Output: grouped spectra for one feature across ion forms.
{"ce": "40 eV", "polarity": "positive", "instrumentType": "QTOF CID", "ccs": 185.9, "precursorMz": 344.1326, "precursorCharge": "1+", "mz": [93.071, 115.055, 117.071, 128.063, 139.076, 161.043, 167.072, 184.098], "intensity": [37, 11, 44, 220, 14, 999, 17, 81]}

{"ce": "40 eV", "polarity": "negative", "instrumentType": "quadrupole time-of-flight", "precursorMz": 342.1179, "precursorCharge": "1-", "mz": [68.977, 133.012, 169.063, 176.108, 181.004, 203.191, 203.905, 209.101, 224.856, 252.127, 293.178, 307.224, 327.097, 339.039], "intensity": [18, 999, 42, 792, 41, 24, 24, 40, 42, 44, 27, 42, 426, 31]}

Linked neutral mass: 343.1253 from 344.1326 as [M+H]+, 343.1252 from 342.1179 as [M-H]-
Question: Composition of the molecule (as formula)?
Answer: C19H21NO3S
Question: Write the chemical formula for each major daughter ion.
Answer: from the [M-H]- precursor, 327.097 C18H17NO3S-, 176.108 C11H14NO-, 133.012 C8H5S-
Question: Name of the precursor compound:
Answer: 4-{[1-(1-benzothiophen-2-yl)ethyl]carbamoyl}bicyclo[2.2.1]heptane-1-carboxylic acid
Question: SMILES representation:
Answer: CC(NC(=O)C12CCC(C(=O)O)(CC1)C2)c1cc2ccccc2s1
